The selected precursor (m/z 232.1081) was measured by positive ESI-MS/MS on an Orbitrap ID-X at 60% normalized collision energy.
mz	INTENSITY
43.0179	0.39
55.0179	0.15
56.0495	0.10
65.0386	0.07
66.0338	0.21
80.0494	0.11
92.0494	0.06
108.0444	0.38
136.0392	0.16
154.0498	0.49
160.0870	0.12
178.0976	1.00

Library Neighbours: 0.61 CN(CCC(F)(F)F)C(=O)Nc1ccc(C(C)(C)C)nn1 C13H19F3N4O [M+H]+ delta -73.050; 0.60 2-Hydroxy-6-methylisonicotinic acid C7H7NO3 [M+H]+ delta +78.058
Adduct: [M+H-H2O]+
Candidate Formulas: C12H15N3O3 (+0.2 ppm), C10H17F2N3S (+1.1 ppm), C7H16ClN7O (+3.6 ppm); 4 CHNOPSFCl formulas within 5 ppm
Formula: C12H15N3O3
Smiles: c1c(C)c2c(C)n(C)nc2n(CCC(=O)O)c1=O
